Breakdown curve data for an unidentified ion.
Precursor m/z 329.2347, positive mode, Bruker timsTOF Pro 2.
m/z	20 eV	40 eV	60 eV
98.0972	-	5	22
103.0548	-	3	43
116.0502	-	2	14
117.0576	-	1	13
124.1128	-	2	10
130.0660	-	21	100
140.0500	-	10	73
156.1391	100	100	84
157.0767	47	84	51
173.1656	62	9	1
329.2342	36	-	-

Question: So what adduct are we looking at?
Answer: [M+H]+
Question: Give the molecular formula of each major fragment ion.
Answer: 173.1656 C9H21N2O+; 157.0767 C10H9N2+; 156.1391 C9H18NO+; 140.0500 C10H6N+; 124.1128 C8H14N+; 98.0972 C6H12N+
Question: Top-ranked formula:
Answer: C19H28N4O
Question: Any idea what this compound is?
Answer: {[1-(2-methoxyethyl)piperidin-4-yl]methyl}[(3-phenyl-1H-pyrazol-4-yl)methyl]amine
Question: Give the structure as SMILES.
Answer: COCCN1CCC(CNCc2c[nH]nc2-c2ccccc2)CC1
